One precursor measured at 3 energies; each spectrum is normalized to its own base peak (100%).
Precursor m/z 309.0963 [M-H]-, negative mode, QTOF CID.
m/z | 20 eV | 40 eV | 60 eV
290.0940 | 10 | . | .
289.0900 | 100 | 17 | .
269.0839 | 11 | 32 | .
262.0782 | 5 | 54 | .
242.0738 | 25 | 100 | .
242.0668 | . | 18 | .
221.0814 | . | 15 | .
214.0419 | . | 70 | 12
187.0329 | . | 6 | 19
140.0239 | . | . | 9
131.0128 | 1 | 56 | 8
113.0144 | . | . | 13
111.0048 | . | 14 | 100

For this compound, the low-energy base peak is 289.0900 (C14H11F2N4O-) and the high-energy base peak is 111.0048 (C6HF2-).
Main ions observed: 289.0900 C14H11F2N4O-, 269.0839 C14H10FN4O-, 262.0782 C13H10F2N3O-, 111.0048 C6HF2-
Give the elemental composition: C14H13F3N4O
In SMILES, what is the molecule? O=C(c1ccc(F)c(F)c1F)N1CCCCC1c1nc[nH]n1
